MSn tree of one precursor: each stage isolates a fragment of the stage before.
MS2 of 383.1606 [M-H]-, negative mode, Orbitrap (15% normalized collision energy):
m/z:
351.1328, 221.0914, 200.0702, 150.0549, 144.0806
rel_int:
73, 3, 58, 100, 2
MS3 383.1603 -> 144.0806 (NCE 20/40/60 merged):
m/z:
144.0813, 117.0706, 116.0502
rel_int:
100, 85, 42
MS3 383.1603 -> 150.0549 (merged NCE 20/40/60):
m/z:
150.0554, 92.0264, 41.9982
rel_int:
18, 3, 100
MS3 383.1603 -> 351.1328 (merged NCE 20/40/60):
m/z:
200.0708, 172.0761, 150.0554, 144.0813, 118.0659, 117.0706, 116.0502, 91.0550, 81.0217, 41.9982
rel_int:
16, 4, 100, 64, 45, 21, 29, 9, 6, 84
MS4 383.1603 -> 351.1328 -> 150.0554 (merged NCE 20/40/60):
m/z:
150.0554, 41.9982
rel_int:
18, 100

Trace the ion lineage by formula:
C21H23N2O5- -(C13H15NO3)-> C8H8NO2-
C21H23N2O5- -(CH4O)-> C20H19N2O4- -(C12H11NO2)-> C8H8NO2-
Formula: C21H24N2O5
Smiles: N(C(=O)CCNC(=O)c1cccc(OC)c1)C(Cc1ccccc1)C(=O)OC
